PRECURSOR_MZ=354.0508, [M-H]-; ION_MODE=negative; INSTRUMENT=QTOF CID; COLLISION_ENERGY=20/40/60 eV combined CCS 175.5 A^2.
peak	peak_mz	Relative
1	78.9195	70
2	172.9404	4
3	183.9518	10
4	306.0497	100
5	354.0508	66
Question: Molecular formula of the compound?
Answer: C16H19BrFNO2
Question: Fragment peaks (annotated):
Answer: 306.0497 C15H17BrNO-; 172.9404 C6H3BrF-; 78.9195 Br-
Question: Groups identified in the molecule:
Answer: carboxylic acid; tertiary amine; benzene ring; pyrrolidine; aryl fluoride; aryl bromide
Question: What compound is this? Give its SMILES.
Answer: O=C(O)C1CC2CCCCC2N1Cc1ccc(Br)cc1F
Question: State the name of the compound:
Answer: 1-[(4-bromo-2-fluorophenyl)methyl]-octahydro-1H-indole-2-carboxylic acid
